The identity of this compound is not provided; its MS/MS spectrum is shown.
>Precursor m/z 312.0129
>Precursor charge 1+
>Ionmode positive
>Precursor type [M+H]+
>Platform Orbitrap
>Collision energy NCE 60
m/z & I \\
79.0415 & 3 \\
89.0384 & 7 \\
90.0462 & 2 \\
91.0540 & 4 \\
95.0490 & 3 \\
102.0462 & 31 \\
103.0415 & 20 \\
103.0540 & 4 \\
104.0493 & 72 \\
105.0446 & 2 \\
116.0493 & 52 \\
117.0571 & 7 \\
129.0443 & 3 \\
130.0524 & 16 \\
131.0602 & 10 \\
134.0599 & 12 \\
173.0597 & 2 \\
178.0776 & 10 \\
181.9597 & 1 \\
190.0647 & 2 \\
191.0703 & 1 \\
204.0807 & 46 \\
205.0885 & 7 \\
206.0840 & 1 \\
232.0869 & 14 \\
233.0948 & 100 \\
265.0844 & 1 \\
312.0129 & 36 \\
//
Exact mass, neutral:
311.0058
Parent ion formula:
C15H11BrN3+
Propose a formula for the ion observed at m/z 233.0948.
C15H11N3+
Characteristic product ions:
91.0540 = benzyl/tropylium
Proposed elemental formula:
C15H10BrN3
Degrees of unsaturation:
12
Detected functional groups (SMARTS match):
benzene ring, aryl bromide
Molecular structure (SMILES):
Brc1ccc(-c2nc3n(n2)Cc2ccccc2-3)cc1
Which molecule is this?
2-(4-bromophenyl)-5H-[1,2,4]triazolo[5,1-a]isoindole
